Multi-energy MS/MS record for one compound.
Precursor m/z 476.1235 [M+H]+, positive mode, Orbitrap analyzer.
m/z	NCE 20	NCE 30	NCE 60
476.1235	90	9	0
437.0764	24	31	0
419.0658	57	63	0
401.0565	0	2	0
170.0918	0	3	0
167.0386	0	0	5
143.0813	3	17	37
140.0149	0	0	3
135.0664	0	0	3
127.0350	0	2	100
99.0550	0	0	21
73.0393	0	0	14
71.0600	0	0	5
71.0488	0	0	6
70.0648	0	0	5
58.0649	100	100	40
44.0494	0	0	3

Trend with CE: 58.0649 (C3H8N+) dominant early, 127.0350 (C7H5F2+) dominant late.
Assigned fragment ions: 419.0658 C15H17F2N4O4S2+, 127.0350 C7H5F2+, 58.0649 C3H8N+. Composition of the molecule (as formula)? C18H23F2N5O4S2. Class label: Organosulfur compounds > Thioethers > Aryl thioethers. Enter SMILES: CC(Nc1cc(NS(=O)(=O)N2CCC2)nc(SCc2cccc(F)c2F)n1)C(O)CO.
